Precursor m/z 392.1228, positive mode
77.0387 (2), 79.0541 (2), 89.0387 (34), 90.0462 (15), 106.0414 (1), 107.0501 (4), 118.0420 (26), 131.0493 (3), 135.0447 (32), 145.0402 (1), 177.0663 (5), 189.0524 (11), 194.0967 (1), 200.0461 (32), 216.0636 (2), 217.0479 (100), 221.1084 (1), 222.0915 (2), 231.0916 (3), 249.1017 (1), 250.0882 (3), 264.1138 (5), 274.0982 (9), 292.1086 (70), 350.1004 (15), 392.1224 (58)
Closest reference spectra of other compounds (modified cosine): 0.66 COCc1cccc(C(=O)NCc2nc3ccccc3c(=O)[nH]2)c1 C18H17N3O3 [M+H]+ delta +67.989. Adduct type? [M+H]+. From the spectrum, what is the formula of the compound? C19H16F3N3O3. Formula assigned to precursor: C19H17F3N3O3+. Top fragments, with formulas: 292.1086 C17H14N3O2+, 217.0479 C10H8F3O2+, 189.0524 C9H8F3O+, 89.0387 C7H5+. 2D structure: Cc1cc(-c2nnco2)ccc1NC(=O)c1ccc(COCC(F)(F)F)cc1. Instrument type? Bruker timsTOF Pro 2. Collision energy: 20/40/60 eV combined. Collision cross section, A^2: 201.5.
